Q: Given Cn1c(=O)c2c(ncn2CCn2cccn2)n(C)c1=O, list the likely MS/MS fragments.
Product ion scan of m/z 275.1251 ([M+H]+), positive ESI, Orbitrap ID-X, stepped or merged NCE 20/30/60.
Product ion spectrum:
mz,intensity,formula
42.034,43,
54.034,30,
68.049,68,
69.045,86,C3H5N2+
81.045,21,C4H5N2+
93.045,21,C5H5N2+
95.060,334,C5H7N2+
107.060,30,
108.056,22,
110.071,24,
120.056,27,
122.071,119,
123.055,44,
134.071,73,
136.087,36,
148.074,24,C7H8N4+
150.066,41,
163.098,42,C8H11N4+
207.087,999,C9H11N4O2+
275.125,448,C12H15N6O2+
